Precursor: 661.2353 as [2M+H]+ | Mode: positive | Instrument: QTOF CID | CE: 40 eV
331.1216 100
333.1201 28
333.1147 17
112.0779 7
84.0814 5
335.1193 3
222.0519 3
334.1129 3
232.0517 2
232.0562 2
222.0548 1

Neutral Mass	330.1135
Formula	C18H19ClN2O2
Precursor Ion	C36H39Cl2N4O4+
Fragments	331.1216 C18H20ClN2O2+; 84.0814 C5H10N+
Smiles	O=C(Nc1ccccc1Oc1ccccc1Cl)C1CCCNC1
